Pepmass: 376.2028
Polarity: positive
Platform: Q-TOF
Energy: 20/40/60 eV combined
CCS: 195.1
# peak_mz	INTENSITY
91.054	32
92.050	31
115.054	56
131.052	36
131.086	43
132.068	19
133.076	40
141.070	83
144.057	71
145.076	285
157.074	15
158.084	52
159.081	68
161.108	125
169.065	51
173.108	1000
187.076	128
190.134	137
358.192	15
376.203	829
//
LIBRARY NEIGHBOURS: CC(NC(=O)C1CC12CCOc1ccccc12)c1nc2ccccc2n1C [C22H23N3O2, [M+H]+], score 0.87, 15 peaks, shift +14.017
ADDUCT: [M+H]+
FORMULA: C23H25N3O2
FRAGMENTS: 190.134 C11H16N3+; 173.108 C11H13N2+; 145.076 C9H9N2+
RDBE: 13
SMILES: O1CCC2(CC2C(=O)NCCc2nc3ccccc3n2CC)c2ccccc21
